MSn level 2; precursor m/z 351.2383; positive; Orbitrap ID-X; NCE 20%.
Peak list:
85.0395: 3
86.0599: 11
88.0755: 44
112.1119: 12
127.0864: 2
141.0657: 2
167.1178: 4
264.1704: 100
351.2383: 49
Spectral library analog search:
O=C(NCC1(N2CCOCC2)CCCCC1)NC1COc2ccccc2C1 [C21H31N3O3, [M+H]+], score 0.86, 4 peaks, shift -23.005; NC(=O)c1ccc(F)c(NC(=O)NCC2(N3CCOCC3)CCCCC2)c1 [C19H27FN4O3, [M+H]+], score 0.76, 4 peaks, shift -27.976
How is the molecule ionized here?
[M+H]+
Molecular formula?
C18H30N4O3
Substructures:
tertiary amine, urea, morpholine
SMILES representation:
CCc1onc(C)c1NC(=O)NCC1(N2CCOCC2)CCCCC1
